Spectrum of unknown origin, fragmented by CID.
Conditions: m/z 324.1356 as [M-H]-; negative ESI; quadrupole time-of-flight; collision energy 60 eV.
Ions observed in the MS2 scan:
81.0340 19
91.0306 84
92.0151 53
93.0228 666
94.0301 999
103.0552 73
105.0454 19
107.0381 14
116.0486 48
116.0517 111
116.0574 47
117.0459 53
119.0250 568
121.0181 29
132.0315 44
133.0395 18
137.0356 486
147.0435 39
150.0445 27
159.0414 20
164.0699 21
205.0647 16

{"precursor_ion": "C18H18N3O3-", "fragments": "137.0356 C6H5N2O2-; 119.0250 C6H3N2O-; 116.0517 C8H6N-; 94.0301 C5H4NO-; 93.0228 C5H3NO-", "formula": "C18H19N3O3", "groups": "amide; phenol; benzene ring; pyridine", "smiles": "O=C(NC(Cc1ccccc1)C(=O)NC1CC1)c1cccnc1O", "name": "N-cyclopropyl-2-[(2-hydroxypyridin-3-yl)formamido]-3-phenylpropanamide"}
